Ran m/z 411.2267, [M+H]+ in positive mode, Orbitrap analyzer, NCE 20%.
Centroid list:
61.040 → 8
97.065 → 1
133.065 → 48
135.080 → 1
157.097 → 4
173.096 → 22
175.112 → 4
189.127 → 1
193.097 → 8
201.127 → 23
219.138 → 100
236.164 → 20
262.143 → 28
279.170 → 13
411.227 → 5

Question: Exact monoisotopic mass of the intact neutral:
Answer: 410.2206
Question: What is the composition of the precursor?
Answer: C24H31N2O4+
Question: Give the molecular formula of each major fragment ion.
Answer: 262.143 C15H20NO3+, 219.138 C14H19O2+, 201.127 C14H17O+, 173.096 C12H13O+, 133.065 C9H9O+
Question: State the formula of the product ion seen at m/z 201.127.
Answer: C14H17O+
Question: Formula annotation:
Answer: C24H30N2O4
Question: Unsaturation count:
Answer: 11
Question: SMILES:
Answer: CCOc1ccc(C2(CNC(=O)NC3CCc4c(O)cccc43)CCOCC2)cc1
